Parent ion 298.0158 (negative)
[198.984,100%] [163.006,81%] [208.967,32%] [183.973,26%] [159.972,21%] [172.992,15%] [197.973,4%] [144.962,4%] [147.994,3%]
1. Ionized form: [M-H]-
2. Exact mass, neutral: 299.0228
3. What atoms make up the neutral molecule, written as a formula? C12H11Cl2N3O2
4. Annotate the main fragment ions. 208.967 C9H3Cl2N2-; 172.992 C9H2ClN2-; 144.962 C6H3Cl2-
5. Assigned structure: CC(O)C(=O)Nc1cnn(-c2ccc(Cl)cc2Cl)c1
6. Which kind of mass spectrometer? Bruker timsTOF Pro 2
7. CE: 40 eV
8. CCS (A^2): 167.4
